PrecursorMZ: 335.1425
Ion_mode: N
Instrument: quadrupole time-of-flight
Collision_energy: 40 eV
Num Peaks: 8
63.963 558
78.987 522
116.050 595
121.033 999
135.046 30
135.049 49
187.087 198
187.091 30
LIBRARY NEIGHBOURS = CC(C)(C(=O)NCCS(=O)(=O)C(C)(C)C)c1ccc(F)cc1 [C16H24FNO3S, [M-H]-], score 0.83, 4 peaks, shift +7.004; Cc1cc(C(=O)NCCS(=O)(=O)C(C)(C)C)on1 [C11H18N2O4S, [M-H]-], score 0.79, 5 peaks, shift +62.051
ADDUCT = [M-H]-
CANDIDATE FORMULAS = C17H27ClF2S (+2.3 ppm), C17H24N2O3S (-2.9 ppm), C14H25FN2O4S (-6.3 ppm), C10H18F2N8O3 (+8.3 ppm); 51 CHNOPSFCl formulas within 10 ppm
FORMULA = C17H24N2O3S
PRECURSOR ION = C17H23N2O3S-
GROUPS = amide, sulfone, benzene ring, indole
SMILES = CC(C)(C)S(=O)(=O)CCNC(=O)CCn1ccc2ccccc21
